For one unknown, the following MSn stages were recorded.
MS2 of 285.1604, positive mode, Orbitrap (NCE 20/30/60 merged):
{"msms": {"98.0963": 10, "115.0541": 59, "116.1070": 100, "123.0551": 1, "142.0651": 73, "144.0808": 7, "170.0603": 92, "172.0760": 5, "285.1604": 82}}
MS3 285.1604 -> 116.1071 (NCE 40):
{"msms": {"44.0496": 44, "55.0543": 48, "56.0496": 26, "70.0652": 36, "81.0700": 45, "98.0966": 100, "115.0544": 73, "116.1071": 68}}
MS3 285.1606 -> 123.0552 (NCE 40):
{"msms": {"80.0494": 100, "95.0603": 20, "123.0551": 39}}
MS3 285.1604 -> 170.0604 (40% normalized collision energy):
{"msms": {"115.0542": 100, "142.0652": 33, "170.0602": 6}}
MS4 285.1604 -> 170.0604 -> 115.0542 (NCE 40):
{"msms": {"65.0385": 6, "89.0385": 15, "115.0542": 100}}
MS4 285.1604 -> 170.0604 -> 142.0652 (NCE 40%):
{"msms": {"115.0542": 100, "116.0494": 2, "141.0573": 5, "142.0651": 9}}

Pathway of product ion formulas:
C17H21N2O2+ -(C11H7NO)-> C6H14NO+
C17H21N2O2+ -(C6H13NO)-> C11H8NO+ -(C2HNO)-> C9H7+
C17H21N2O2+ -(C6H13NO)-> C11H8NO+ -(CO)-> C10H8N+
Adduct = [M+H]+
Formula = C17H20N2O2
Smiles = Cc1c(C(=O)N2CCCCC2CO)cnc2ccccc12
